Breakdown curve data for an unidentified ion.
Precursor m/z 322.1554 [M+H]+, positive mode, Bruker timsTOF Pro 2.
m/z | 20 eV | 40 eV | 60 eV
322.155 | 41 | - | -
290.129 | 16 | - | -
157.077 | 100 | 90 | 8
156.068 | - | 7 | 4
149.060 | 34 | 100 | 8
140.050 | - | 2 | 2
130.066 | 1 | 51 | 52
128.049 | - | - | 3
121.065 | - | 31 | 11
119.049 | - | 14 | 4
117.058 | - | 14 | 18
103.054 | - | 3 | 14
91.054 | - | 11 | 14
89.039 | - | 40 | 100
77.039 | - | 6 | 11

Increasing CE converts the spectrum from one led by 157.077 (C10H9N2+) to one led by 89.039 (C7H5+).
{"fragments": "290.129 C18H16N3O+; 157.077 C10H9N2+; 149.060 C9H9O2+; 130.066 C9H8N+; 121.065 C8H9O+; 119.049 C8H7O+; 117.058 C8H7N+; 103.054 C8H7+", "formula": "C19H19N3O2", "smiles": "COCc1cccc(C(=O)NCc2ccccc2-n2cccn2)c1", "name": "3-(methoxymethyl)-N-{[2-(1H-pyrazol-1-yl)phenyl]methyl}benzamide"}
